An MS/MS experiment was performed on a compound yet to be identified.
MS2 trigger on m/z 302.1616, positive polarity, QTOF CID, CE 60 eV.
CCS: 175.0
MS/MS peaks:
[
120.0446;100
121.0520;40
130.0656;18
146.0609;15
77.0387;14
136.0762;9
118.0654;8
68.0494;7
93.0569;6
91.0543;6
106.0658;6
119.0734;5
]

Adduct [M+H]+ -> M = 302.1616 - 1.0073 = 301.1543 Da
23 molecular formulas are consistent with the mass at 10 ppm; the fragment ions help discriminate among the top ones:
C15H19N5O2 +1.5 ppm, 100%
C12H20FN5O3 -2.3 ppm, 86%
C13H24N3O3P -4.0 ppm, 86%
C10H20ClN9 +4.3 ppm, 92%
C13H18F3N5 +9.6 ppm, 90%
Chosen: C15H19N5O2. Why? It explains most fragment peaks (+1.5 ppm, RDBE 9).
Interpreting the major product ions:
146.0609 C9H8NO+, loss of C6H12N4O
136.0762 C8H10NO+, loss of C7H10N4O
130.0656 C9H8N+, loss of C6H12N4O2
121.0520 C5H5N4+, loss of C10H15NO2
120.0446 C7H6NO+, loss of C8H14N4O
118.0654 C8H8N+, loss of C7H12N4O2
77.0387 C6H5+, loss of C9H15N5O2; phenyl
Which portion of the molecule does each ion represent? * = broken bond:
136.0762 *CN(*)c1ccccc1OC
121.0520 *C(*)n1cc(CCN)nn1
120.0446 *N(*)c1ccccc1OC
77.0387 *c1ccccc1*
The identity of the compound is COc1ccccc1N1CCC(n2cc(CCN)nn2)C1=O, formula C15H19N5O2.
